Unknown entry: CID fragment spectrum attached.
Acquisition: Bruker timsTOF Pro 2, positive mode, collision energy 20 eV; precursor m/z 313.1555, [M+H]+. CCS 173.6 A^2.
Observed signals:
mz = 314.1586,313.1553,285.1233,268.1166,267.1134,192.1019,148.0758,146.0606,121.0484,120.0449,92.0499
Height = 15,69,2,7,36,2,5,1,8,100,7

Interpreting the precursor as [M+H]+ gives M = 313.1555 - 1.0073, i.e. 312.1482 Da.
Note: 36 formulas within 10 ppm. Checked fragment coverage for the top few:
C11H20N8OS +0.5 ppm, 83%
C18H20N2O3 +2.7 ppm, 83%
C13H21ClN6O +5.4 ppm, 83%
C12H21N6O2P +6.0 ppm, 83%
C11H17FN8O2 +7.6 ppm, 83%
Parsimony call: C18H20N2O3 (+2.7 ppm, RDBE 10) beats C11H20N8OS, which covers the fragments equally but needs more heteroatom kinds.
Peak-by-peak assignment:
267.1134 C16H15N2O2+, loss of ethanol (C2H6O)
148.0758 C9H10NO+, loss of C9H11NO2
120.0449 C7H6NO+, loss of C11H15NO2
92.0499 C6H6N+, loss of C12H15NO3
Q: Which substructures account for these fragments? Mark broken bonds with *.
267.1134 *C(=O)c1ccccc1N(CC)C(=O)c1cncc(C)c1
120.0449 *C(=O)c1cncc(C)c1
92.0499 *c1cncc(C)c1
The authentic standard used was ethyl 2-(N-ethyl-5-methylpyridine-3-amido)benzoate, C18H20N2O3, SMILES CCOC(=O)c1ccccc1N(CC)C(=O)c1cncc(C)c1.
